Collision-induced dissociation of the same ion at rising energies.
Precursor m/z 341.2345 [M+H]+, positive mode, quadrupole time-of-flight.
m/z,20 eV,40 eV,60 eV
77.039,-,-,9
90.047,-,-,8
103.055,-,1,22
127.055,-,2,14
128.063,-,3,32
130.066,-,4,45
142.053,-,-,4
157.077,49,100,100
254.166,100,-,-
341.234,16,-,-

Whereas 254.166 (C16H20N3+) is the most intense fragment under gentle conditions, 157.077 (C10H9N2+) prevails under harsh ones.
Fragments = 254.166 C16H20N3+; 157.077 C10H9N2+; 130.066 C9H8N+; 128.063 C10H8+; 127.055 C10H7+; 103.055 C8H7+
Formula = C20H28N4O
Smiles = c1cnn(-c2ccc(CN3CCC(CN4CCOCC4)CC3)cc2)c1
